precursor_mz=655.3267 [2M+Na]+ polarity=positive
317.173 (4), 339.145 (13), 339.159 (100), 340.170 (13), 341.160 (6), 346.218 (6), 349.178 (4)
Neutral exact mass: 316.1699. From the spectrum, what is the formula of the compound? C17H21FN4O. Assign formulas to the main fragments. 339.159 C17H21FN4NaO+. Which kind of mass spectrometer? Bruker timsTOF Pro 2. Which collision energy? 20/40/60 eV combined. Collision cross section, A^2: 253.6.
